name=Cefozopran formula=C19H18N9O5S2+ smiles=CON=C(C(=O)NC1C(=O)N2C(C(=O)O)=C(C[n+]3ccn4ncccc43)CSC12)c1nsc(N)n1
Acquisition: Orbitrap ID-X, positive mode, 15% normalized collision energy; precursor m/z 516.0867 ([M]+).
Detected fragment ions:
# big peaks
120.0555 [C6H6N3+]
# mid-size peaks
397.0381 [C13H13N6O5S2+] / 369.0430 [C12H13N6O4S2+] / 167.0273 [C7H7N2OS+]
# small peaks
325.0535 [C11H13N6O2S2+]
